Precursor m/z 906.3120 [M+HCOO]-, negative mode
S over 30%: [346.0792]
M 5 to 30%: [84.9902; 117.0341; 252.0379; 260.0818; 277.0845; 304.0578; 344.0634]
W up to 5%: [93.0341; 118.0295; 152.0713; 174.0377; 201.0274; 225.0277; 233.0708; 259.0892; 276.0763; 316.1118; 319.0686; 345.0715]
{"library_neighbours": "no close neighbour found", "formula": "C43H46F3N7O7S", "smiles": "Cc1ncsc1-c1ccc(CNC(=O)C2CC(O)CN2C(=O)C(NC(=O)COCCOc2ccc(-c3cc(Nc4ccc(OC(F)(F)F)cc4)ncn3)cc2)C(C)(C)C)cc1", "instrument": "Orbitrap ID-X", "collision_energy": "NCE 60%"}
